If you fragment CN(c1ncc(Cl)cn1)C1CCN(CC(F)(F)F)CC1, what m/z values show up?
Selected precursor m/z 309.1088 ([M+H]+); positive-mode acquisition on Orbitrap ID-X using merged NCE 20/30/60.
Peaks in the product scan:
strong (>30%): 166.0837 [C7H11F3N+] 55.0540 [C4H7+]
medium (5-30%): 309.1090 [C12H17ClF3N4+] 112.0366 [C3H5F3N+] 138.0523 [C5H7F3N+] 110.0209 [C3H3F3N+]
weak (<5%): 67.0539 [C5H7+] 92.0303 [C3H4F2N+] 170.0479 [C7H9ClN3+]
